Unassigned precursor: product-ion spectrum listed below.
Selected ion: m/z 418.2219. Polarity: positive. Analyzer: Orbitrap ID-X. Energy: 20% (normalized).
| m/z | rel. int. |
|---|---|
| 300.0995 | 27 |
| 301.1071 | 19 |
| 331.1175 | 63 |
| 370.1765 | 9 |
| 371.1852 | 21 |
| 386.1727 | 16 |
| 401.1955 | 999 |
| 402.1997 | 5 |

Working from [M+NH4]+: M = 418.2219 - 18.0338 = 400.1881 Da.
50 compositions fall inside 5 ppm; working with C23H28O6 (-1.3 ppm; RDBE 10).
Assign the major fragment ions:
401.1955 C23H29O6+, loss of ammonia from the adduct (H3N)
331.1175 C18H19O6+, loss of C5H13N
What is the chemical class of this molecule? Tannins / Hydrolyzable tannins
The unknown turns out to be Schisandrin B; its formula is C23H28O6 and its SMILES is COc1cc2c(c(OC)c1OC)-c1c(cc3c(c1OC)OCO3)CC(C)C(C)C2.
